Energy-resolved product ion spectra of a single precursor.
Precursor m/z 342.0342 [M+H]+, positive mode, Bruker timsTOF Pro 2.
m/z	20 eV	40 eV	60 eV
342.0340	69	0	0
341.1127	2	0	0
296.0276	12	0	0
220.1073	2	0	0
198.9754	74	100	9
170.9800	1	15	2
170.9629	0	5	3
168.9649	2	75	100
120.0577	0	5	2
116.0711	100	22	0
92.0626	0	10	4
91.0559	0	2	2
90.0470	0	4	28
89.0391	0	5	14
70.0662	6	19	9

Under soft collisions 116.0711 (C5H10NO2+) leads; under hard collisions 168.9649 (C7H6Br+) leads.
Formula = C14H16BrNO4
Smiles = COc1ccc(Br)cc1CC(=O)N1CCCC1C(=O)O
